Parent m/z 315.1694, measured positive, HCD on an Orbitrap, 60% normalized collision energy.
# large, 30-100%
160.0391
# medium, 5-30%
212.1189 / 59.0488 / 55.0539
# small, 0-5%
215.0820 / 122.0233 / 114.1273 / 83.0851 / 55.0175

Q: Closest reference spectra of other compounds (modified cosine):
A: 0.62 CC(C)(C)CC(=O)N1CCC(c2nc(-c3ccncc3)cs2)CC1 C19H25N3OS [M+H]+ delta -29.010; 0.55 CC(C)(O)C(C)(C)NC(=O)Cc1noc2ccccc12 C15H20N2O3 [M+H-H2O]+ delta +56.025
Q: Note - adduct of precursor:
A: [M+H]+
Q: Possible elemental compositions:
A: C15H26ClF3O (-1.0 ppm), C11H19FN8O2 (+2.0 ppm), C16H24F2N2S (-2.2 ppm), C18H22N2O3 (-2.9 ppm), C12H27ClN2O5 (+4.1 ppm); 17 CHNOPSFCl formulas within 5 ppm
Q: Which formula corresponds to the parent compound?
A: C18H22N2O3
Q: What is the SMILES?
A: CN(C(=O)CCN1C(=O)c2ccccc2C1=O)C1CCCCC1
Q: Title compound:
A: N-cyclohexyl-3-(1,3-dioxo-1,3-dihydro-2H-isoindol-2-yl)-N-methylpropanamide
